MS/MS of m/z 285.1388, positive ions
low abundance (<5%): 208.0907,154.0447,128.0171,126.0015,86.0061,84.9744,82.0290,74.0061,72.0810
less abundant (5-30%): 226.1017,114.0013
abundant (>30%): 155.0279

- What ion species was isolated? [M+H]+
- Candidate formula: C12H20N4O2S
- Determine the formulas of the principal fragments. 226.1017 C10H16N3OS+, 155.0279 C6H7N2OS+, 128.0171 C5H6NOS+
- Proposed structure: CNC(=O)C(NC(=O)c1c(C)nsc1NC)C(C)C
- Instrument: Bruker timsTOF Pro 2
- Which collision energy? 40 eV
- Collision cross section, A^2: 166.9
